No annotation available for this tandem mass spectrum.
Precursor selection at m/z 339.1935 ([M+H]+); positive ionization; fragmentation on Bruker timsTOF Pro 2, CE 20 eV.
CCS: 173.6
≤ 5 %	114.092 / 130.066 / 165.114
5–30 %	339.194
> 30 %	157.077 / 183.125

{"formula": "C18H22N6O", "rdbe": "11", "smiles": "n1ccn(CC2(O)CCCN(Cc3c[nH]nc3-c3ccccc3)C2)n1", "name": "1-[(3-phenyl-1H-pyrazol-4-yl)methyl]-3-[(1H-1,2,3-triazol-1-yl)methyl]piperidin-3-ol"}
